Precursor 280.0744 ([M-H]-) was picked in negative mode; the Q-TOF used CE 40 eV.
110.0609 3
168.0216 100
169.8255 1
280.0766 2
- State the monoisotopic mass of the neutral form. 281.0819
- Formulas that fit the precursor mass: C12H18ClF2NS (+0.1 ppm), C14H16ClNO3 (-0.7 ppm), C10H12ClN7O (+8.9 ppm); 32 CHNOPSFCl formulas within 10 ppm
- What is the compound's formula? C14H16ClNO3
- Which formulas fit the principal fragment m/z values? 168.0216 C8H7ClNO-
- Assigned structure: Cc1c(Cl)cccc1C(=O)NCC1(C(=O)O)CCC1
